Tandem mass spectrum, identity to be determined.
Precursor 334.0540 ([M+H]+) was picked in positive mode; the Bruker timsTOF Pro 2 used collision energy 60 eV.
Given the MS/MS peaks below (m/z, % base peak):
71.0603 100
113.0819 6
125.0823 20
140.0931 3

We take [M+H]+, so the intact neutral weighs 334.0540 - 1.0073 = 333.0467 Da.
Taking C11H13ClFN5O2S from the 86 candidates at 10 ppm (+1.4 ppm error, RDBE 7).
Annotated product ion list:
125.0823 C5H9N4+, loss of C6H5ClFNO2S
113.0819 C4H9N4+, loss of C7H5ClFNO2S
Give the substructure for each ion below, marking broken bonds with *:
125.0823 *Cc1nnc(N(C)C)[nH]1
113.0819 *c1nnc(N(C)C)[nH]1
Record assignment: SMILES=CN(C)c1nnc(CNS(=O)(=O)c2cc(Cl)ccc2F)[nH]1; formula=C11H13ClFN5O2S
